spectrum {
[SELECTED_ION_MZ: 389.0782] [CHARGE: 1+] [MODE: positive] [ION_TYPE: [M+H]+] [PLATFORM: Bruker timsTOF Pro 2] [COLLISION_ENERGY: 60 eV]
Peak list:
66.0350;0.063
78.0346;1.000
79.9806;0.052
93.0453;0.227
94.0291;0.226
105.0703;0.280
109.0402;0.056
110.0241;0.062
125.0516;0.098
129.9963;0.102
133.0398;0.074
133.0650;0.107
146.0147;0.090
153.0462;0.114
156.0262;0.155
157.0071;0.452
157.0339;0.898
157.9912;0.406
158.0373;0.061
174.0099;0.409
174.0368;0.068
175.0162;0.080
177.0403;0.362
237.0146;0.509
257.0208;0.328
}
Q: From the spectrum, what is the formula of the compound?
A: C16H15F3N2O4S
Q: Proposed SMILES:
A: n1cc(S(=O)(=O)NC2CCOc3ccccc32)ccc1OCC(F)(F)F
